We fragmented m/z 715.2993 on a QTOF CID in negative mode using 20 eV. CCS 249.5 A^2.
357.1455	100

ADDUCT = [2M-H]-
FORMULA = C19H22N2O5
PRECURSOR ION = C38H43N4O10-
FRAGMENTS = 357.1455 C19H21N2O5-
SMILES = Cc1ccc2c(c1)C(=O)N(CCC(=O)NC1(C(=O)O)CCCCC1)C2=O
